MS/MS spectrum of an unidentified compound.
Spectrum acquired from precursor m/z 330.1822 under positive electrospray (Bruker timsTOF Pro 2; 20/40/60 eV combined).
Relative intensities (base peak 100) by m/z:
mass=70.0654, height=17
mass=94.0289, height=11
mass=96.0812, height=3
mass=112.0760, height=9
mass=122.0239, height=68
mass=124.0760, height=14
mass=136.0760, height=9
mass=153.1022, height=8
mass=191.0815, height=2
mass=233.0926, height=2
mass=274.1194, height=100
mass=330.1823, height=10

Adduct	[M+H]+
Formula	C18H23N3O3
Name	5-[2-(3-methyl-1,2-oxazol-5-yl)pyrrolidine-1-carbonyl]-2-(2-methylpropoxy)pyridine
Smiles	Cc1cc(C2CCCN2C(=O)c2ccc(OCC(C)C)nc2)on1
